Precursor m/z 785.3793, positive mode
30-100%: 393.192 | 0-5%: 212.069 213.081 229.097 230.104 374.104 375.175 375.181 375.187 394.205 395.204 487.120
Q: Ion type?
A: [2M+H]+
Q: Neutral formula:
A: C22H24N4O3
Q: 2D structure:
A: Cc1ccc(C(=O)NC2CC(Cn3cccn3)CC2O)cc1Oc1ccncc1
Q: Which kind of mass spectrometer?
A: Bruker timsTOF Pro 2
Q: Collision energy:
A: stepped 20/40/60 eV
